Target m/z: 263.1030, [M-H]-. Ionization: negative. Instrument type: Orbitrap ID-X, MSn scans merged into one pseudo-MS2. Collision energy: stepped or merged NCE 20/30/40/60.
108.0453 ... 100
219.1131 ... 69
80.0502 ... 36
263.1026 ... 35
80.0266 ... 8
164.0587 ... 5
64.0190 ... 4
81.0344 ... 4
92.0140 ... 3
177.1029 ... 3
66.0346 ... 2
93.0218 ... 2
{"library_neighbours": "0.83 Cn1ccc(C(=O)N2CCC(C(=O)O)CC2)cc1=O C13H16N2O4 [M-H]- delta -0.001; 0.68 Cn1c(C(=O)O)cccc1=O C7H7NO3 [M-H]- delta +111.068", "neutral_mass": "264.1110", "formula": "C13H16N2O4", "neutral_losses": "CO2 (carbon dioxide) to 219.1131", "rdbe": "7", "smiles": "Cn1ccc(C(=O)N2CCCC(C(=O)O)C2)cc1=O"}
